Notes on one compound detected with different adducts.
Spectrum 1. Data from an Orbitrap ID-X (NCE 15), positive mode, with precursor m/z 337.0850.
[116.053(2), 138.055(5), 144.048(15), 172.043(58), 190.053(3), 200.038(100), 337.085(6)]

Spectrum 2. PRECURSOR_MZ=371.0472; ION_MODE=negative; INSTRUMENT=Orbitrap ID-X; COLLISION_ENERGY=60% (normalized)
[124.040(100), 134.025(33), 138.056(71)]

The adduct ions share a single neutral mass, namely 336.0777 from 337.0850 as [M+H]+, 336.0778 from 371.0472 as [M+Cl]-.
formula: C15H16N2O5S
fragments: from the [M+H]+ precursor, 200.038 C8H10NO3S+, 172.043 C7H10NO2S+, 144.048 C6H10NOS+, 138.055 C7H8NO2+
smiles: CC1SC(C)C(=O)N(CC(=O)Nc2ccc3c(c2)OCO3)C1=O
